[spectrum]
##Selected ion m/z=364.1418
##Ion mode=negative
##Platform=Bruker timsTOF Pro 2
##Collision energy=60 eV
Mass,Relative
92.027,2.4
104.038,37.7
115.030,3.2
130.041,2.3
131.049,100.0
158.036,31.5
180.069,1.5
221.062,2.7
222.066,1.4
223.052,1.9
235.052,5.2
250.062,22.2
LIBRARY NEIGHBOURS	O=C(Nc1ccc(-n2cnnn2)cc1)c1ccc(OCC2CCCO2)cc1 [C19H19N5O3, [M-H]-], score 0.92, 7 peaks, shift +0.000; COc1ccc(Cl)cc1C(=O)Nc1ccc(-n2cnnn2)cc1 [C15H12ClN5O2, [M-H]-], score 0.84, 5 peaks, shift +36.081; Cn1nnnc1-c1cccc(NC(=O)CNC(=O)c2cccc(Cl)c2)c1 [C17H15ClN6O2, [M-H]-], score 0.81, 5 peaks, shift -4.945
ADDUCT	[M-H]-
FORMULA	C19H19N5O3
FRAGMENTS	131.049 C9H7O-
SMILES	O=C(Nc1cccc(-n2cnnn2)c1)c1ccc(OCC2CCCO2)cc1
